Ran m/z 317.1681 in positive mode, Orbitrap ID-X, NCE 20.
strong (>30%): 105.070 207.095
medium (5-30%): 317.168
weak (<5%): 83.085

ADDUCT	[M+H]+
FORMULA	C18H24N2OS
SMILES	Cc1ccccc1CSC1=NCCN1C(=O)C1CCCCC1
